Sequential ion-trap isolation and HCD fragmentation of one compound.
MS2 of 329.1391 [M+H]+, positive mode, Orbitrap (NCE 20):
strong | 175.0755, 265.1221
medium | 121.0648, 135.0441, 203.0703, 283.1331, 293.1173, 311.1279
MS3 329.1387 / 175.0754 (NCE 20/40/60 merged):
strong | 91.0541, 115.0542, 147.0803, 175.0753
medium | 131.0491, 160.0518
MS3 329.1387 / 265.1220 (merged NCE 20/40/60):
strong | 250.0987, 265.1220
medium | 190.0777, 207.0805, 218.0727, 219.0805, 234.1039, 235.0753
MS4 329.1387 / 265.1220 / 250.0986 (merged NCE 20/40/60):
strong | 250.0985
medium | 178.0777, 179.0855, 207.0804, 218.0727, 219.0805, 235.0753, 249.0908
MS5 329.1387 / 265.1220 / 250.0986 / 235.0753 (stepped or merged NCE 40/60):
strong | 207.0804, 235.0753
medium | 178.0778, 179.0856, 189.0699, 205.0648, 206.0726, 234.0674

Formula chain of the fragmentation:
C19H21O5+, minus C8H10O3 gives C11H11O2+
C19H21O5+, minus CH4O3 gives C18H17O2+, minus CH3 gives C17H14O2+, minus CH3 gives C16H11O2+
State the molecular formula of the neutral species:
C19H20O5
Class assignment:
Phenylpropanoids and polyketides / Stilbenes
Structure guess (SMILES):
COc1ccccc1C(=O)C(CCC(=O)O)c1ccccc1OC
